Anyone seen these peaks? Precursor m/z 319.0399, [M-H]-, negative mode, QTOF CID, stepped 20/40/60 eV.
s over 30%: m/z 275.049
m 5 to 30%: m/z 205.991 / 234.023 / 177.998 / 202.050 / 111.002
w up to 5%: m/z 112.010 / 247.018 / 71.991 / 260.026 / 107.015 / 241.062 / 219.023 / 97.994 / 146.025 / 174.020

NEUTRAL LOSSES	CO2 (carbon dioxide) to 275.049
FORMULA	C14H12N2O5S
SMILES	O=C(NCc1nc(C(=O)O)cs1)c1ccc2c(c1)OCCO2
